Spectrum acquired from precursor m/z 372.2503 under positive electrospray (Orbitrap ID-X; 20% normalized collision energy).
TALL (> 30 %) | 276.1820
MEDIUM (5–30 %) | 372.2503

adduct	[M+H]+
formula	C19H29N7O
smiles	Cc1cc(C)n(Cc2nnc(N3CCC(N4CCCCC4=O)CC3)n2C)n1
